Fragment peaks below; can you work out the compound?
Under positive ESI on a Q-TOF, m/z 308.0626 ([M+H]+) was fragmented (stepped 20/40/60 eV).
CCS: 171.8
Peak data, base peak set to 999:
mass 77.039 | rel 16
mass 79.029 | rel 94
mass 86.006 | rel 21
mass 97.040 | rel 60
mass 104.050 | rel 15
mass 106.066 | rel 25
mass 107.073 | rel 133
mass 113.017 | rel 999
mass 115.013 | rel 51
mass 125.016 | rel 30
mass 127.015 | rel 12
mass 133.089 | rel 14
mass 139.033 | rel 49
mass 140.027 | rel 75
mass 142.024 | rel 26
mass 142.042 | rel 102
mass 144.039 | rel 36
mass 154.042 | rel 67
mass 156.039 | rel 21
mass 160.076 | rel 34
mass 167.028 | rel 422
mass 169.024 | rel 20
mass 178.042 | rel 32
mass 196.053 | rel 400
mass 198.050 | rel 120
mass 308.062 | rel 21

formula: C14H14ClN3OS
groups: amide; thioether; benzene ring; pyrimidine; aryl chloride
smiles: Cc1ccc(NC(=O)CCSc2ncccn2)cc1Cl
name: N-(3-chloro-4-methylphenyl)-3-(pyrimidin-2-ylsulfanyl)propanamide
